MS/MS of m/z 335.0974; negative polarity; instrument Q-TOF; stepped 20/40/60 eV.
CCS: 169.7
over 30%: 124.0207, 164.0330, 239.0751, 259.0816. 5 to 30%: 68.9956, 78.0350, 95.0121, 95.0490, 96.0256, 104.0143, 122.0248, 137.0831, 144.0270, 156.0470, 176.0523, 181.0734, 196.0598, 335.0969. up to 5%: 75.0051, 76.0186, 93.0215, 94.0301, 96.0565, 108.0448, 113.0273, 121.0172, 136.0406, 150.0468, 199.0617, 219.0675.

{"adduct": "[M-H]-", "formula": "C12H15F3N4O4", "fragments": "259.0816 C10H10F3N4O-, 239.0751 C10H9F2N4O-, 164.0330 C6H5F3NO-", "smiles": "COC(CC(=O)N1Cc2nnc(C)n2CC1C(=O)O)C(F)(F)F"}
